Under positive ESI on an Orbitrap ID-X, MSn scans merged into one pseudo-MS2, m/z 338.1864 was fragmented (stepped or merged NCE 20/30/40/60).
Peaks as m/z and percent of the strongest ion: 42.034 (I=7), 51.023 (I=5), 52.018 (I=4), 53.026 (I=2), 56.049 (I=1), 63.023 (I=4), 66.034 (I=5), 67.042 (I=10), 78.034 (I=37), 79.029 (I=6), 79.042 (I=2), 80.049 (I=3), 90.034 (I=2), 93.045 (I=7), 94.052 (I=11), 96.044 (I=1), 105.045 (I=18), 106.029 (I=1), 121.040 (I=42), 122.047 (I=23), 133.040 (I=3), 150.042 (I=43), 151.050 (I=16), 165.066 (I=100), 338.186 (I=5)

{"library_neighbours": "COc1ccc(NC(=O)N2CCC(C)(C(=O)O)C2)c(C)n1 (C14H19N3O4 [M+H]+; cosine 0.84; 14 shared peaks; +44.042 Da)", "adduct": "[M+H]+", "neutral_mass": "337.1790", "formula": "C20H23N3O2", "fragments": "165.066 C8H9N2O2+; 150.042 C7H6N2O2+; 121.040 C6H5N2O+", "groups": "methoxy, urea, benzene ring, pyridine", "smiles": "COc1ccc(NC(=O)N2CC3(CCC3)C2c2ccccc2)c(C)n1"}
